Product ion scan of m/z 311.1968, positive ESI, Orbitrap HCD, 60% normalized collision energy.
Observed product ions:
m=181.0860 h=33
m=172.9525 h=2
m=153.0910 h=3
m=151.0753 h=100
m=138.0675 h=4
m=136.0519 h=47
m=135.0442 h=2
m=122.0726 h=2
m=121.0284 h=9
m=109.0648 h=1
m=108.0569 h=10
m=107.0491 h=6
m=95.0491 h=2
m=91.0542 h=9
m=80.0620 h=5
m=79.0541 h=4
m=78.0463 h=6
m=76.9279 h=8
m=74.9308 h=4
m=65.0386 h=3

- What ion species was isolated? [M+H]+
- Mass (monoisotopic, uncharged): 310.1893
- Top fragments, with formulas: 181.0860 C10H13O3+; 151.0753 C9H11O2+; 136.0519 C8H8O2+
- What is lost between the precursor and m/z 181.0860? C6H14N2O
- Fingerprint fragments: 107.0491 = hydroxybenzyl, 91.0542 = benzyl/tropylium
- Empirical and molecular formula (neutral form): C16H26N2O4
- Predicted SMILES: COc1cc(OC)c(OC)cc1CNCCN1CCOCC1
